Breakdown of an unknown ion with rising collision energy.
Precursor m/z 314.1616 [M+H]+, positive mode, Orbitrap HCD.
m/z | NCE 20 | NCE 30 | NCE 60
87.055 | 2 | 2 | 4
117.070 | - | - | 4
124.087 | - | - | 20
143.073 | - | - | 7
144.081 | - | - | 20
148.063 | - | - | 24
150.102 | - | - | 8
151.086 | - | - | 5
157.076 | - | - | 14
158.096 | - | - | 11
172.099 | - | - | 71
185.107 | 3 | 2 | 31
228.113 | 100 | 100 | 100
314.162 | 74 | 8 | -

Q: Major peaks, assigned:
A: 228.113 C13H14N3O+, 185.107 C12H13N2+, 172.099 C11H12N2+, 157.076 C10H9N2+
Q: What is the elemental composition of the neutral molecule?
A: C16H19N5O2
Q: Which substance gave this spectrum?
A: N-{2-[4-(1-methyl-1H-pyrazol-5-yl)phenyl]ethyl}-2-oxoimidazolidine-1-carboxamide
Q: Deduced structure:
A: Cn1nccc1-c1ccc(CCNC(=O)N2CCNC2=O)cc1
